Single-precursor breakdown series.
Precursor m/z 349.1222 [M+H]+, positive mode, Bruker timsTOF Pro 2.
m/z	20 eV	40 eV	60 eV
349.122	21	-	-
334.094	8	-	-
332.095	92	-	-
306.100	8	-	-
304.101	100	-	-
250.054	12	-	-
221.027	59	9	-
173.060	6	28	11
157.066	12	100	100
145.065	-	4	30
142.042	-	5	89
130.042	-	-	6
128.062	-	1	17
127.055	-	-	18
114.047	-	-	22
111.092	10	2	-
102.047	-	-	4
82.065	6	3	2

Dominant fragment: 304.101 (C16H18NO3S+) at low energy, 157.066 (C11H9O+) at high energy.
Question: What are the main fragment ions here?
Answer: 332.095 C17H18NO4S+; 304.101 C16H18NO3S+; 250.054 C12H12NO3S+; 221.027 C11H9O3S+; 157.066 C11H9O+; 145.065 C10H9O+; 142.042 C10H6O+; 128.062 C10H8+
Question: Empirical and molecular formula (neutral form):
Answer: C17H20N2O4S
Question: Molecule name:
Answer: 1-[(6-methoxynaphthalen-2-yl)sulfonyl]piperidine-4-carboxamide
Question: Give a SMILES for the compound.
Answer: COc1ccc2cc(S(=O)(=O)N3CCC(C(N)=O)CC3)ccc2c1
